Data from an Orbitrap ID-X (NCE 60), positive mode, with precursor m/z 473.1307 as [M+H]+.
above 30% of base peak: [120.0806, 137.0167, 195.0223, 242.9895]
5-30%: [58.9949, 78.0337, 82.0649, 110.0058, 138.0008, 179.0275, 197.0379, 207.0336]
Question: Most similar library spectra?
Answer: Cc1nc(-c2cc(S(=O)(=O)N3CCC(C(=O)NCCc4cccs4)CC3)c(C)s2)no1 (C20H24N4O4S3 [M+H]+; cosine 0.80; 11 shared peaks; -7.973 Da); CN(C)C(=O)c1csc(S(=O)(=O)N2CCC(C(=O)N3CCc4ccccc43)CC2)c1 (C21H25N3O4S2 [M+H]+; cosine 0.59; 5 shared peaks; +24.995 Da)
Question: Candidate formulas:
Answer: C27H18F2N2O4 (-0.1 ppm), C22H24N4O4S2 (-1.0 ppm), C18H30Cl2F4O3S (+1.1 ppm), C12H30FN4O8PS2 (+1.6 ppm), C22H21F5N2O2S (-2.0 ppm); 201 CHNOPSFCl formulas within 5 ppm
Question: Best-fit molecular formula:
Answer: C22H24N4O4S2
Question: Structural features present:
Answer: amide, sulfonamide, benzene ring, piperidine, thiophene
Question: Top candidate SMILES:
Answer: Cc1nc(-c2cc(S(=O)(=O)N3CCC(C(=O)N4CCc5ccccc54)CC3)c(C)s2)no1
